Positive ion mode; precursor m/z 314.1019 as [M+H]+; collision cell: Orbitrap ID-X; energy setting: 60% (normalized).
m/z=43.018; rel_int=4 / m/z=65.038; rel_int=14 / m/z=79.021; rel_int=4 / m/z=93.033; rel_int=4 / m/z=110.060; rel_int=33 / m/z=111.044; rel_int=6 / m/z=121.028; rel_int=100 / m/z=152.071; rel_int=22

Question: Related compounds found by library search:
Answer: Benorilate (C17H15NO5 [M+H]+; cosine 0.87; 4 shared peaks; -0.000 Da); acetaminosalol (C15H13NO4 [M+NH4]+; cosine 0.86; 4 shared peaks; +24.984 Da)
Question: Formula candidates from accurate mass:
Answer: C9H19N3O7S (+0.8 ppm), C17H15NO5 (-1.3 ppm), C10H15N7O3S (-3.5 ppm), C7H17Cl2N9O (+4.2 ppm), C12H18F3NO3S (-4.2 ppm); 25 CHNOPSFCl formulas within 5 ppm
Question: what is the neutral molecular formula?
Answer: C17H15NO5
Question: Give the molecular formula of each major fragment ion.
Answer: 152.071 C8H10NO2+; 121.028 C7H5O2+; 110.060 C6H8NO+
Question: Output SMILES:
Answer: CC(=O)Nc1ccc(OC2(C)OC(=O)c3ccccc3O2)cc1
Question: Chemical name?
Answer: Parcetasal
